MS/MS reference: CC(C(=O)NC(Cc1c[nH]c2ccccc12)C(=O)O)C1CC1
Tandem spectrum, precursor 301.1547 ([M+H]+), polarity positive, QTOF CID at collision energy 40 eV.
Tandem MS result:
117.070 (5); 118.066 (34); 130.067 (56); 132.081 (69); 142.067 (25); 144.082 (12); 146.060 (100); 157.075 (6); 158.063 (8); 159.092 (67); 160.085 (5); 167.061 (45); 170.061 (46); 170.098 (6); 185.072 (38); 188.074 (21)
CCS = 235.3
